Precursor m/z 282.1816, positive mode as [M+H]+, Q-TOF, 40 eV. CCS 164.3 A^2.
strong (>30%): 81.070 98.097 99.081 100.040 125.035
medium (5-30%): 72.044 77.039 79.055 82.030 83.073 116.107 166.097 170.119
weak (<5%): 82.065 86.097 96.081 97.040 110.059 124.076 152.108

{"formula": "C14H23N3O3", "rdbe": "5", "smiles": "CC(C)c1noc(CCC(=O)NC2(C)CCOC2C)n1", "name": "N-(2,3-dimethyloxolan-3-yl)-3-[3-(propan-2-yl)-1,2,4-oxadiazol-5-yl]propanamide"}
